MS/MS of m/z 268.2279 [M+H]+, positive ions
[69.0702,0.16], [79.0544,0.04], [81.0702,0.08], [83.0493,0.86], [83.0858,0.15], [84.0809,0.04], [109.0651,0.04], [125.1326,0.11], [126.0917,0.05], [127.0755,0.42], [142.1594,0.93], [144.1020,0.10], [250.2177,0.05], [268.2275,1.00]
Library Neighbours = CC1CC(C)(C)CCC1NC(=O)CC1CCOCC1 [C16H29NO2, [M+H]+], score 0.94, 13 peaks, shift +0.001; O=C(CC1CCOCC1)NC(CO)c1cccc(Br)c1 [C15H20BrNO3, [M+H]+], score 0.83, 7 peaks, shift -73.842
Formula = C16H29NO2
Smiles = C(C)(CC1CCCCC1)NC(=O)CC1CCOCC1
Instrument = Bruker timsTOF Pro 2
Collision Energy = 20/40/60 eV combined
Ccs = 170.1
